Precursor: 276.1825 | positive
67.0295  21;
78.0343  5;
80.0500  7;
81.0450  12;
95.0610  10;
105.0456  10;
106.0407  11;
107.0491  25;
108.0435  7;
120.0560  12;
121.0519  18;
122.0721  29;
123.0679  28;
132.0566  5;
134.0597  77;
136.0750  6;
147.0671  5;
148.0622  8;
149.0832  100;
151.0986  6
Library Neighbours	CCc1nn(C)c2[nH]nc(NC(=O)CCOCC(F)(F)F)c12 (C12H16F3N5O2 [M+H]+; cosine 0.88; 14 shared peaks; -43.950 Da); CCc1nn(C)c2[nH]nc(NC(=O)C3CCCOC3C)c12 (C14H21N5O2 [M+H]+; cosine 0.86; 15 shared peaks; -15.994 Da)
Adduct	[M+H]+
Candidate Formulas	C11H22FN5O2 (-1.9 ppm), C14H21N5O (+2.2 ppm), C12H26N3O2P (-3.8 ppm); 7 CHNOPSFCl formulas within 10 ppm
Formula	C14H21N5O
Precursor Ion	C14H22N5O+
Fragments	149.0832 C7H9N4+; 148.0622 C6H6N5+; 123.0679 C5H7N4+; 121.0519 C5H5N4+; 120.0560 C6H6N3+; 107.0491 C7H7O+; 106.0407 C5H4N3+; 80.0500 C5H6N+
Smiles	CCc1nn(C)c2[nH]nc(NC(=O)C3CCCCC3)c12
Instrument	Bruker timsTOF Pro 2
Collision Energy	60 eV
Ccs	172.3
